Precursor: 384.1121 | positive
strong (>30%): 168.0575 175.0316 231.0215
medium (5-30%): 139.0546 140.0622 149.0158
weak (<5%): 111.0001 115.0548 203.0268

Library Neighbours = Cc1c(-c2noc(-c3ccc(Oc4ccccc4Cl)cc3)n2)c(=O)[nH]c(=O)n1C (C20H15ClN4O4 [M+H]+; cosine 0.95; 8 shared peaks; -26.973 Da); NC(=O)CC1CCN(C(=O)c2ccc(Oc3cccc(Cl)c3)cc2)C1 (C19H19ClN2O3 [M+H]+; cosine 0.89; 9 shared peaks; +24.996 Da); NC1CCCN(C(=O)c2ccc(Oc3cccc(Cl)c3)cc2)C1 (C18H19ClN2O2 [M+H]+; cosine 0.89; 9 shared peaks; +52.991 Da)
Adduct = [M+H]+
Formula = C20H18ClN3O3
Fragments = 231.0215 C13H8ClO2+; 175.0316 C11H8Cl+; 139.0546 C11H7+
Smiles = O=C(c1ccc(Oc2cccc(Cl)c2)cc1)N1CCCCC1c1ncon1
Instrument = Bruker timsTOF Pro 2
Collision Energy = 60 eV
Ccs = 194.2
